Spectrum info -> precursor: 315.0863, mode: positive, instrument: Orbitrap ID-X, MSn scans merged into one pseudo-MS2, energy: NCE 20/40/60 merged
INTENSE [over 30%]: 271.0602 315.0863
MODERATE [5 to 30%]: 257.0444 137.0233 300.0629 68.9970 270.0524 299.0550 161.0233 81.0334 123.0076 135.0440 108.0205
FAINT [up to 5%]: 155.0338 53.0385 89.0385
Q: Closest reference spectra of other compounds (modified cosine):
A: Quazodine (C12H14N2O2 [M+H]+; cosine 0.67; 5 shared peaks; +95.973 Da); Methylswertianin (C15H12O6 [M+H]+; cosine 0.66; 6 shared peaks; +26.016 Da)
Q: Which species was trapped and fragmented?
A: [M+H]+
Q: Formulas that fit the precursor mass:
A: C17H14O6 (0.0 ppm), C9H16ClFN4O5 (-1.0 ppm), C12H21Cl2FN2S (+1.2 ppm), C14H6N10 (+4.2 ppm), C9H12FN8O2P (-4.7 ppm); 36 CHNOPSFCl formulas within 5 ppm
Q: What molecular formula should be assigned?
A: C17H14O6
Q: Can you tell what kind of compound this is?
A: Phenylpropanoids and polyketides > Flavonoids
Q: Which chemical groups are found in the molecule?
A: phenol; methoxy; benzene ring
Q: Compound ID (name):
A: 5,7-Dimethoxyluteolin
Q: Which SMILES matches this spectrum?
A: COc1cc(OC)c2c(=O)cc(-c3ccc(O)c(O)c3)oc2c1
